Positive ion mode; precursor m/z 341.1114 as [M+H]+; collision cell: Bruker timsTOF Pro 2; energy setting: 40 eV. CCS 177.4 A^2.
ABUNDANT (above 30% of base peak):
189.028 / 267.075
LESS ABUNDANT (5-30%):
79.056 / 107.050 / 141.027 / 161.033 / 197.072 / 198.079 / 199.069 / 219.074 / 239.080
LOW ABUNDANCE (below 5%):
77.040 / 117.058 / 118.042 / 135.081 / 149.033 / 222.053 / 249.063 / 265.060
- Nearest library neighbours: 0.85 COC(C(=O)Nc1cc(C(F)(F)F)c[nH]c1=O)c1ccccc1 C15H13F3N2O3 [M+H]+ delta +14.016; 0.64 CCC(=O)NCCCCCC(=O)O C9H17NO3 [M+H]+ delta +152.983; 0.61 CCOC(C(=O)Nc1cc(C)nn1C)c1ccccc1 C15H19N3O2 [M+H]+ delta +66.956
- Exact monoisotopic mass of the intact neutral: 340.1035
- Which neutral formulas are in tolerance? C11H21FN4O3S2 (+0.6 ppm), C16H15F3N2O3 (+1.9 ppm), C13H19F3N2O3S (-8.0 ppm); 87 CHNOPSFCl formulas within 10 ppm
- Give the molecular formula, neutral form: C16H15F3N2O3
- Assign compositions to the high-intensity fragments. 267.075 C13H10F3N2O+, 198.079 C12H10N2O+, 189.028 C7H4F3N2O+
- Structure, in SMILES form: CCOC(C(=O)Nc1cc(C(F)(F)F)c[nH]c1=O)c1ccccc1
- Identity: 2-ethoxy-N-[2-oxo-5-(trifluoromethyl)-1,2-dihydropyridin-3-yl]-2-phenylacetamide
